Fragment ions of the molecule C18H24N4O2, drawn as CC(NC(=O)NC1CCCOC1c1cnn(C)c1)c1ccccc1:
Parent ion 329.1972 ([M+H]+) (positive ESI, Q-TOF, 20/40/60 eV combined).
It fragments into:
[77.0390:2] "C6H5+"
[79.0546:3] "C6H7+"
[82.0654:2] "C5H8N+"
[83.0493:4] "C5H7O+"
[83.0606:4] "C4H7N2+"
[95.0610:36] "C5H7N2+"
[100.0763:3] "C5H10NO+"
[105.0704:12] "C8H9+"
[109.0766:7] "C6H9N2+"
[121.0755:4] "C7H9N2+"
[123.0795:3]
[135.0924:2] "C8H11N2+"
[137.0717:10] "C7H9N2O+"
[144.0450:3] "C9H6NO+"
[164.1185:5] "C9H14N3+"
[165.1031:100] "C9H13N2O+"
[182.1295:29] "C9H16N3O+"
[225.1351:5] "C10H17N4O2+"
[329.1967:3] "C18H25N4O2+"
CCS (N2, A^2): 179.9
